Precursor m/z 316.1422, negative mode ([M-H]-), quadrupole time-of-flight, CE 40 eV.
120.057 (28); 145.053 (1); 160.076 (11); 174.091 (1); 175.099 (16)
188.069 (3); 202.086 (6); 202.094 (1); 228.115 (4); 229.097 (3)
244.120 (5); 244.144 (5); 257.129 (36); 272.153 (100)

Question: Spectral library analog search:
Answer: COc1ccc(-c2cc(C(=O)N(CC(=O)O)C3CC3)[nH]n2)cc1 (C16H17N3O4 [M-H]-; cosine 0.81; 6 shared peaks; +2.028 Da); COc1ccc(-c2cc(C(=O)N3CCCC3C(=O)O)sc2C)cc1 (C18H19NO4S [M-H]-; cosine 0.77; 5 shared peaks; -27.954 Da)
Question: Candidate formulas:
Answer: C15H19N5O3 (+2.2 ppm), C14H23NO7 (+6.4 ppm), C12H25F2NO4S (+7.1 ppm), C9H24ClN5O5 (+9.1 ppm); 31 CHNOPSFCl formulas within 10 ppm
Question: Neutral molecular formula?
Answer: C15H19N5O3
Question: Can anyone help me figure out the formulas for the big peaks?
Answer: 272.153 C14H18N5O-, 175.099 C9H11N4-, 120.057 C6H6N3-
Question: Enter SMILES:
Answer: O=C(O)C1CCCN1C(=O)c1cc(-c2c(C)nn(C)c2C)n[nH]1
